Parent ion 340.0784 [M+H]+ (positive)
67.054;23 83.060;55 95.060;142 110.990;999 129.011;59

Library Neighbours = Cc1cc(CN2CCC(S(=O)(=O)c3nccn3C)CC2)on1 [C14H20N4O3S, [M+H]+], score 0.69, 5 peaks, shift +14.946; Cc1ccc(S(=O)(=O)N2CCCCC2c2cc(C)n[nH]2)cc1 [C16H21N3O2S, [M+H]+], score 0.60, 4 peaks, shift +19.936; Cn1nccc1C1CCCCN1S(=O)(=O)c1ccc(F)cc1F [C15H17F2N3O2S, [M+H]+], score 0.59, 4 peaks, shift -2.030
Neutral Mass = 339.0711
Formula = C14H17N3O3S2
Rdbe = 8
Smiles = Cn1ccnc1S(=O)(=O)C1CCN(C(=O)c2ccsc2)CC1
Instrument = Orbitrap ID-X
Collision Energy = NCE 60%
